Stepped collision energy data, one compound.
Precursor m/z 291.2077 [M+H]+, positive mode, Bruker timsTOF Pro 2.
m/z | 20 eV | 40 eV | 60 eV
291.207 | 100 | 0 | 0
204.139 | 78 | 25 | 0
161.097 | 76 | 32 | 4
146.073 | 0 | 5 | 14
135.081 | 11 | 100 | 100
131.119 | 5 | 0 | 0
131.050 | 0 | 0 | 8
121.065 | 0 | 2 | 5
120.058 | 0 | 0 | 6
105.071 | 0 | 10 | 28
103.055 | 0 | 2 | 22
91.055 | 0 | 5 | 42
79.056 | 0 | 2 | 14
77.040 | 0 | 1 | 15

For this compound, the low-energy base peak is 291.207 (C17H27N2O2+) and the high-energy base peak is 135.081 (C9H11O+).
Question: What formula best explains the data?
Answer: C17H26N2O2
Question: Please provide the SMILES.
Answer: COc1ccc2c(c1)CCCN(C(C)C(=O)NC(C)C)C2
Question: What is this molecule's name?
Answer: 2-(7-methoxy-2,3,4,5-tetrahydro-1H-2-benzazepin-2-yl)-N-(propan-2-yl)propanamide
